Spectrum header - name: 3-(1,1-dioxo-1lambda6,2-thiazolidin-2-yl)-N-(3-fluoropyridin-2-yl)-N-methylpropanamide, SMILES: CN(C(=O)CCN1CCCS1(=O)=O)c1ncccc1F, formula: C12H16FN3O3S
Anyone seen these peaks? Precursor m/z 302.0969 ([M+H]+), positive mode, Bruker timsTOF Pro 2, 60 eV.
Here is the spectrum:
70.065/0.03 <C4H8N+>
85.032/0.12
86.042/0.03
96.025/0.12 <C5H3FN+>
107.061/0.03
112.044/0.85
125.052/0.10 <C6H6FN2+>
127.067/1.00 <C6H8FN2+>
134.028/0.31 <C4H8NO2S+>
CCS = 157.8
